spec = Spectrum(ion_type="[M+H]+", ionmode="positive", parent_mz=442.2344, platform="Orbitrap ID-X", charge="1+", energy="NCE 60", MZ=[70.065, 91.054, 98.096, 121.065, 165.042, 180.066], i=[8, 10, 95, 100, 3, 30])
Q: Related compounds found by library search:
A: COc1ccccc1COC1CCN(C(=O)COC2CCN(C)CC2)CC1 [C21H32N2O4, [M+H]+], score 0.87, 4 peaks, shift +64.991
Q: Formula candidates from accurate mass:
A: C15H33F2N9S2 (+0.6 ppm), C25H27N7O (-1.3 ppm), C24H31N3O5 (+1.7 ppm); 48 CHNOPSFCl formulas within 5 ppm
Q: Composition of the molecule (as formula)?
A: C24H31N3O5
Q: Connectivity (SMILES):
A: CC1(C(=O)NCc2cccc(OC)c2)CCCN(C(=O)Nc2cc(OC)cc(OC)c2)C1
Q: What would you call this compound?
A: N1-(3,5-DIMETHOXYPHENYL)-N3-[(3-METHOXYPHENYL)METHYL]-3-METHYLPIPERIDINE-1,3-DICARBOXAMIDE
